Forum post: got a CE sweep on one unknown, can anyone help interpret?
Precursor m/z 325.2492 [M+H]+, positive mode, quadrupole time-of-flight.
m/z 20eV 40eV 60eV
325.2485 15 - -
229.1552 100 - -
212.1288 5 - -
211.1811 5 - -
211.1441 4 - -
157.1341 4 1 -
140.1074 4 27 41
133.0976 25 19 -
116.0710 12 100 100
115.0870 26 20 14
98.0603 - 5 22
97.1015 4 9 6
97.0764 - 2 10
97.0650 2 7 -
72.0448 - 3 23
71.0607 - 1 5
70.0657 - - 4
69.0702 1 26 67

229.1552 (C11H21N2O3+) rules the low-energy spectrum, and 116.0710 (C5H10NO2+) rules the high-energy one.
Fragments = 229.1552 C11H21N2O3+; 140.1074 C8H14NO+; 133.0976 C5H13N2O2+; 116.0710 C5H10NO2+; 115.0870 C5H11N2O+; 98.0603 C5H8NO+; 97.0764 C5H9N2+; 72.0448 C3H6NO+
Formula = C18H32N2O3
Smiles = CC1CCCC(OC(C)C(=O)NCCNC(=O)C2CCCC2)C1
